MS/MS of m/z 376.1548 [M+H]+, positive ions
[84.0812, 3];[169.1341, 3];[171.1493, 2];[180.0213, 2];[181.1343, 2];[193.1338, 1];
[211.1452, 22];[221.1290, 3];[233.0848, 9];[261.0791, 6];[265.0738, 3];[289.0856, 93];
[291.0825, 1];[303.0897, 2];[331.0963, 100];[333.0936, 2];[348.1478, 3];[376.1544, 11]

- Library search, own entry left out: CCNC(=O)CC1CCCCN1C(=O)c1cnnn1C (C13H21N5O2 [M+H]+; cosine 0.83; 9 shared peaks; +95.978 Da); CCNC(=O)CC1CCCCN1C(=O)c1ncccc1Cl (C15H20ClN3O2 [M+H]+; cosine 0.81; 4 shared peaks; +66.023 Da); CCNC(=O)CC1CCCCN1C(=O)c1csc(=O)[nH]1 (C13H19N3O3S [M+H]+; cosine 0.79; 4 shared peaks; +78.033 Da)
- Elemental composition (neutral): C18H22ClN5O2
- What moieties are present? amide; benzene ring; piperidine; aryl chloride
- Write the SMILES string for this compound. c1c(C(=O)N2CCCCC2CC(=O)NCC)nnn1-c1cccc(Cl)c1
- Proposed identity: 2-{1-[1-(3-chlorophenyl)-1H-1,2,3-triazole-4-carbonyl]piperidin-2-yl}-N-ethylacetamide
- Instrument: Bruker timsTOF Pro 2
- CE: 20 eV
- CCS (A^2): 194.4
